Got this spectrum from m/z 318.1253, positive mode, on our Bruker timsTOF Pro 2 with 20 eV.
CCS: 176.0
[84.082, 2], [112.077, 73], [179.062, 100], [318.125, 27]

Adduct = [M+H]+
Formula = C16H16FN3O3
Precursor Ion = C16H17FN3O3+
Fragments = 179.062 C9H8FN2O+; 112.077 C6H10NO+
Smiles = CN1C(=O)CCCC1C(=O)Nc1nc(-c2ccccc2F)co1
